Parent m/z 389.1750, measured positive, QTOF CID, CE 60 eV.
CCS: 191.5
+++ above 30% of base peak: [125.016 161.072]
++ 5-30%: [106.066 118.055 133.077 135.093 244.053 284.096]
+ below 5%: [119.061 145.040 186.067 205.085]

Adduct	[M+H]+
Formula	C20H25ClN4O2
Smiles	c1(Cl)cccc(CC(=O)NCC2CCn3ncc(C(=O)NC(C)C)c3C2)c1
